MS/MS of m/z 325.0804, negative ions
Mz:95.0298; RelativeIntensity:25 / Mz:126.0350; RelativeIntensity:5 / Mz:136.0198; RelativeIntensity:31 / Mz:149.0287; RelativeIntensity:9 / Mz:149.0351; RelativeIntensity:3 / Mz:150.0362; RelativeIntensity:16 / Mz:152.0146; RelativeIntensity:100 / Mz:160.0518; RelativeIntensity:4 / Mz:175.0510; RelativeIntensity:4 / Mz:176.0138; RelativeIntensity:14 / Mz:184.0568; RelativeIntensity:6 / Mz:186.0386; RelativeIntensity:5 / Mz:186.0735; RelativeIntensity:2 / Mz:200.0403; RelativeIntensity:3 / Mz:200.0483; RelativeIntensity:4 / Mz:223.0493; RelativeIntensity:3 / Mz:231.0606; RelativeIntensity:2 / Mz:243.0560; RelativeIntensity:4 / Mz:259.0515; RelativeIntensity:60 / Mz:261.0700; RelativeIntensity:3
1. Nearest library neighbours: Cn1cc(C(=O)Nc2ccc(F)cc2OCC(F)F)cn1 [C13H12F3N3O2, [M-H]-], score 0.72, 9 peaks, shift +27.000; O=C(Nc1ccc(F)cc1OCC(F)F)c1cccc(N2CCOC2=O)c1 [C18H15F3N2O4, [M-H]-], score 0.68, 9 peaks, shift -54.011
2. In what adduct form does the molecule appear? [M-H]-
3. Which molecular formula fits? C15H13F3N2O3
4. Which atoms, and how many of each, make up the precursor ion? C15H12F3N2O3-
5. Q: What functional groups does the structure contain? amide, benzene ring, pyridine, aryl fluoride
6. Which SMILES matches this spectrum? Cn1cc(C(=O)Nc2ccc(F)cc2OCC(F)F)ccc1=O
7. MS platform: Bruker timsTOF Pro 2
8. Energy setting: 40 eV
9. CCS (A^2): 178.8
